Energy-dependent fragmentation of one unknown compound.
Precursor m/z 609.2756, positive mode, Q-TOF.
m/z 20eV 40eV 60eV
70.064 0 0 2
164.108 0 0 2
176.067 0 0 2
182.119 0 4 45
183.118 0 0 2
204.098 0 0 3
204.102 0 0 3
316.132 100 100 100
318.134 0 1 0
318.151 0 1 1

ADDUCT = [2M+Na]+
FRAGMENTS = 316.132 C16H20FNNaO3+
FORMULA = C16H20FNO3
NAME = 4-(2-fluorophenoxy)-1-{7-hydroxy-5-azaspiro[2.4]heptan-5-yl}butan-1-one
SMILES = O=C(CCCOc1ccccc1F)N1CC(O)C2(CC2)C1
